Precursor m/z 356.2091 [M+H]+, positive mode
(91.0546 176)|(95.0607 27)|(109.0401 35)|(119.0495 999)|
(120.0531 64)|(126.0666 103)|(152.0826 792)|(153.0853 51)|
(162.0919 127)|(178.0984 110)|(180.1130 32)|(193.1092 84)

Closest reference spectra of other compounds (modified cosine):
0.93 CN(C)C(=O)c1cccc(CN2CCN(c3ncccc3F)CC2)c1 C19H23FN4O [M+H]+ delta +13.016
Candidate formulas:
C11H27ClFN9O (+2.0 ppm), C19H25N5O2 (+2.8 ppm), C12H30N5O5P (+9.5 ppm); 33 CHNOPSFCl formulas within 10 ppm
Which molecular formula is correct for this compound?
C19H25N5O2
Enter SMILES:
COc1ccnc(N2CCN(Cc3cccc(C(=O)N(C)C)c3)CC2)n1
MS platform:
Bruker timsTOF Pro 2
Collision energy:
40 eV
Collision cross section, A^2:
177.3
